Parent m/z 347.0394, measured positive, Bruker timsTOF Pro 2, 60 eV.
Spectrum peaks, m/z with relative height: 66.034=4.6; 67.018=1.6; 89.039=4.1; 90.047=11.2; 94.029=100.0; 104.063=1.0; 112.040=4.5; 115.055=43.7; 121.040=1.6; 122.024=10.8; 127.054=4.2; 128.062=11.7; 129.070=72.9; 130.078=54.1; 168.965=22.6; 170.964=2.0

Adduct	[M+H]+
Formula	C16H15BrN2O2
Groups	amide, benzene ring, pyridine, aryl bromide
Smiles	O=C(c1ncccc1O)N1CC(Cc2ccc(Br)cc2)C1
Name	2-{3-[(4-bromophenyl)methyl]azetidine-1-carbonyl}pyridin-3-ol
